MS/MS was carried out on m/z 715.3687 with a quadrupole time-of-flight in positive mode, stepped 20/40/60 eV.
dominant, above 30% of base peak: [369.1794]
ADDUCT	[2M+Na]+
NEUTRAL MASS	346.1893
FORMULA	C19H26N2O4
FRAGMENTS	369.1794 C19H26N2NaO4+
